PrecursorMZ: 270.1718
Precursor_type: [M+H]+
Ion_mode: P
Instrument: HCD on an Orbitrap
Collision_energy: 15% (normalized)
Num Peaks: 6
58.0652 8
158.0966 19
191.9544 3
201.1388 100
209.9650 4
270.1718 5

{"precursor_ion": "C15H20N5+", "fragments": "201.1388 C13H17N2+; 158.0966 C11H12N+; 58.0652 C3H8N+", "diagnostic_ions": "58.0652 = dimethyliminium", "formula": "C15H19N5", "name": "rizatriptan", "smiles": "C(Cc1c[nH]c2ccc(Cn3cncn3)cc12)N(C)C"}
